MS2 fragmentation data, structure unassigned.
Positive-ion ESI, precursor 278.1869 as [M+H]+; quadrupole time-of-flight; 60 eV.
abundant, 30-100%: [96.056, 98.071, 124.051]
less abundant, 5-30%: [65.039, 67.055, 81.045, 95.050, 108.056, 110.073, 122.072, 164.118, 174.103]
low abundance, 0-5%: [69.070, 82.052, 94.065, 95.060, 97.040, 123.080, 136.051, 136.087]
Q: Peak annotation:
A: 174.103 C10H12N3+; 124.051 C5H6N3O+; 98.071 C4H8N3+; 96.056 C4H6N3+; 95.050 C6H7O+
Q: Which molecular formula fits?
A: C15H23N3O2
Q: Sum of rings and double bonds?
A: 6
Q: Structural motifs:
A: amide; alcohol; pyrazole
Q: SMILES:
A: Cc1cc(NC(=O)C2(O)CCCC2)nn1C(C)C1CC1
Q: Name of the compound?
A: N-[1-(1-cyclopropylethyl)-5-methyl-1H-pyrazol-3-yl]-1-hydroxycyclopentane-1-carboxamide
